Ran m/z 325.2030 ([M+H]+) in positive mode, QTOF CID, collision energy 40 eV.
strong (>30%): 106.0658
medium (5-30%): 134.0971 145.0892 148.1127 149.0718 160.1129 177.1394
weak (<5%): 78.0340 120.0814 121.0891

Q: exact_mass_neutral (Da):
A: 324.1950
Q: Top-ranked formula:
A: C19H24N4O
Q: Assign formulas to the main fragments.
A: 177.1394 C11H17N2+, 160.1129 C11H14N+, 149.0718 C8H9N2O+, 148.1127 C10H14N+, 145.0892 C10H11N+, 134.0971 C9H12N+, 121.0891 C8H11N+, 106.0658 C7H8N+
Q: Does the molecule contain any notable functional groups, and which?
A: aniline nitrogen; urea; benzene ring; pyridine
Q: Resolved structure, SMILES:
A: C(C)(NC(=O)N1Cc2ccccc2N(C)CC1C)c1ccccn1
